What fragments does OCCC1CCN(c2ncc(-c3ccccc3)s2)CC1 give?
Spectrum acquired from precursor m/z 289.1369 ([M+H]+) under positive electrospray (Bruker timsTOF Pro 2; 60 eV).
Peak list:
91.0546 100 C7H7+
103.0548 18
116.0499 13
130.0657 14
134.0190 25
135.0268 47
162.0376 13 C9H8NS+
189.0485 41 C10H9N2S+
CCS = 171.2
